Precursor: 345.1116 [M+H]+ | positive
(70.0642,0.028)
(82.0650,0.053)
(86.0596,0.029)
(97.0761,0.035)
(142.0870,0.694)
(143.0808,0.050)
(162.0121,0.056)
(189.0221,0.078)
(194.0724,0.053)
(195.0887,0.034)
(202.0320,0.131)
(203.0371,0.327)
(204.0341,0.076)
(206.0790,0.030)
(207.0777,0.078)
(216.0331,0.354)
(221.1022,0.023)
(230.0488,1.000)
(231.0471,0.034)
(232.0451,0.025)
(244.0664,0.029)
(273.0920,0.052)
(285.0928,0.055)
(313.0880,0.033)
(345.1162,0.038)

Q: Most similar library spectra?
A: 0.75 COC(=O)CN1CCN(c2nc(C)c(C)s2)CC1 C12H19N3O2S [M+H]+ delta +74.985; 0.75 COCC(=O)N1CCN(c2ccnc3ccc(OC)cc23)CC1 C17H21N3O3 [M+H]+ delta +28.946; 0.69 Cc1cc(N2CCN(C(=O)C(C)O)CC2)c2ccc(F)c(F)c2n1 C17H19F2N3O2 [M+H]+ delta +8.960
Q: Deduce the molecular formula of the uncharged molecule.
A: C17H17ClN4O2
Q: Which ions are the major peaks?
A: 285.0928 C15H14ClN4+, 230.0488 C12H9ClN3+, 216.0331 C11H7ClN3+, 204.0341 C10H7ClN3+, 203.0371 C11H8ClN2+, 189.0221 C10H6ClN2+, 162.0121 C9H5ClN+, 142.0870 C7H12NO2+
Q: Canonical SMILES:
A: COCC(=O)N1CCN(c2c(C#N)cnc3ccc(Cl)cc23)CC1
Q: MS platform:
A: Bruker timsTOF Pro 2
Q: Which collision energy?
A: 40 eV
Q: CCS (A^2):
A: 182.0
